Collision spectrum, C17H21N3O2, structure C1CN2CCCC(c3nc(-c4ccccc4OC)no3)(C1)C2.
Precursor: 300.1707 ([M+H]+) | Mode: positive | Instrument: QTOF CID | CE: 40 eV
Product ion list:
84.0814|6 = C5H10N+
95.0859|8 = C7H11+
96.0814|27 = C6H10N+
110.0969|25 = C7H12N+
120.0448|12
124.1126|100 = C8H14N+
161.0718|27 = C9H9N2O+
300.1720|35 = C17H22N3O2+
